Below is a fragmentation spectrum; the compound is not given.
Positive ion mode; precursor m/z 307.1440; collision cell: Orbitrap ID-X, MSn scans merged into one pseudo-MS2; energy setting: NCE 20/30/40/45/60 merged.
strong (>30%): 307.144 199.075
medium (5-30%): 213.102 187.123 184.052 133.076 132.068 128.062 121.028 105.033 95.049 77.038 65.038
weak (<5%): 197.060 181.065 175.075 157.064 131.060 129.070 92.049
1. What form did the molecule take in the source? [M+H]+
2. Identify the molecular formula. C19H18N2O2
3. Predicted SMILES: Nc1ccccc1NC1=C2C(=O)c3ccccc3OC2CCC1
